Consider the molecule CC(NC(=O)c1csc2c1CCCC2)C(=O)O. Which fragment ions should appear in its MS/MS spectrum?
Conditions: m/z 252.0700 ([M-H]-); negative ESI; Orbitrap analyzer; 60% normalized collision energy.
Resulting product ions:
41.9982 (6, CNO-), 82.9955 (11, C4H3S-), 109.0112 (18, C6H5S-), 137.0424 (100, C8H9S-)
